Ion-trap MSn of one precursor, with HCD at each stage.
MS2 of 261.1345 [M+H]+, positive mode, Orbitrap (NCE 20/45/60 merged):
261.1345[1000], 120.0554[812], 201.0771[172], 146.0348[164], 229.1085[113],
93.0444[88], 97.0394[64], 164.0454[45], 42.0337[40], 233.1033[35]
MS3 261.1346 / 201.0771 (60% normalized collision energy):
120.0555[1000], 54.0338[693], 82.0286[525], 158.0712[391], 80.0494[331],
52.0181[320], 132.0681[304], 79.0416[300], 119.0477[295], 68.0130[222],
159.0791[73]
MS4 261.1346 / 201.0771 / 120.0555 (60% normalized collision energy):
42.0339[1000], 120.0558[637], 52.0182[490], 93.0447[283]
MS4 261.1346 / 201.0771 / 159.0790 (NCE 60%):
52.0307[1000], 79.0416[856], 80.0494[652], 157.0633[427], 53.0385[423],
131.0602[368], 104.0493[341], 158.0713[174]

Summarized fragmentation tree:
C13H17N4O2+, minus C3H8O gives C10H9N4O+, minus C4H3NO gives C6H6N3+
C13H17N4O2+, minus C3H8O gives C10H9N4O+, minus CNO gives C9H9N3+
formula: C13H16N4O2
smiles: C1CCC1(CNC(=O)c1cnc2cccnn12)OC
